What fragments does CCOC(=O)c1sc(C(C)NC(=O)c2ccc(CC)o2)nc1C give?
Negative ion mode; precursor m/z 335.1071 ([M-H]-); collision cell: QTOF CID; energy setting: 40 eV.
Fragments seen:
mz;Relative
70.9956;12.5
71.0481;2.9
81.9752;26.9
95.9915;7.8
96.0006;7.7
96.9983;7.8
98.0074;35.5
123.9863;100.0
164.0752;9.4
170.0292;83.2
239.0504;13.2
